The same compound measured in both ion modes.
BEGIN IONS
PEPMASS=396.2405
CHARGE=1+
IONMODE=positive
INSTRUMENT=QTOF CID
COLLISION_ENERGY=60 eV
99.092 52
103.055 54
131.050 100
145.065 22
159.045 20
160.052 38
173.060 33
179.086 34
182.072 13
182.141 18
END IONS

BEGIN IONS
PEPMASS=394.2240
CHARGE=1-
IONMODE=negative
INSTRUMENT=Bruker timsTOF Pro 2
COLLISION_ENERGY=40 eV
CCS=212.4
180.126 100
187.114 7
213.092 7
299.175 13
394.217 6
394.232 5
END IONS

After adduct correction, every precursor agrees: 395.2332 from 396.2405 as [M+H]+, 395.2313 from 394.2240 as [M-H]-.
Question: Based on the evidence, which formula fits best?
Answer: C22H29N5O2
Question: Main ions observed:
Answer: from the [M+H]+ precursor, 179.086 C14H11+, 173.060 C11H9O2+, 131.050 C9H7O+, 103.055 C8H7+, 99.092 C5H11N2+
Question: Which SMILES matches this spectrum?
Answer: Cc1nc(CN2CCN(C(=O)C3CC34CC(C)(C)Oc3ccccc34)CC2)n[nH]1
